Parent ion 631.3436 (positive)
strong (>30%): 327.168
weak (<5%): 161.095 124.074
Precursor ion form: [2M+Na]+. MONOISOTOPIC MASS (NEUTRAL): 304.1787. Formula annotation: C17H24N2O3. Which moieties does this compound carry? alcohol; methoxy; urea; benzene ring. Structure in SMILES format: COc1ccc(C(NC(=O)NC2(CO)CCC2)C2CC2)cc1. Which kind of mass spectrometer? Bruker timsTOF Pro 2. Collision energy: 40 eV. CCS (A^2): 251.8.
